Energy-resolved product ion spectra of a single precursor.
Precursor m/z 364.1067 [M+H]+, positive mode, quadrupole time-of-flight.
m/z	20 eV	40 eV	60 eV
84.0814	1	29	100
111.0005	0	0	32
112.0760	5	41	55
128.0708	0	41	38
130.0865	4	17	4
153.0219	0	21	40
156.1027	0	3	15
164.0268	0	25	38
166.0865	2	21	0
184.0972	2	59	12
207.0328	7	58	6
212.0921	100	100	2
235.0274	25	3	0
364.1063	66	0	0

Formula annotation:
C17H18ClN3O4
Proposed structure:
O=C(O)C1CCCN(C(=O)CCc2nc(-c3ccc(Cl)cc3)no2)C1
Identity:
1-{3-[3-(4-chlorophenyl)-1,2,4-oxadiazol-5-yl]propanoyl}piperidine-3-carboxylic acid
